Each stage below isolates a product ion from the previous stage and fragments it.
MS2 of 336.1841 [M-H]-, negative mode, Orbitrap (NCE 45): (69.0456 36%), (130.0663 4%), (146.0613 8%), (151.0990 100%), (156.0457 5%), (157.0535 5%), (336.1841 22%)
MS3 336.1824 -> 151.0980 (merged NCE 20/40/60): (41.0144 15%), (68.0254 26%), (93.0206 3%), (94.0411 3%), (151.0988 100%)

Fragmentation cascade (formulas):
C19H22N5O- -(C12H11NO)-> C7H11N4-
formula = C19H23N5O
smiles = c1ccc2c(CC(=O)N3CCCCC3c3nncn3CC)c[nH]c2c1
name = 1-[2-(4-ETHYL-4H-1,2,4-TRIAZOL-3-YL)PIPERIDIN-1-YL]-2-(1H-INDOL-3-YL)ETHAN-1-ONE
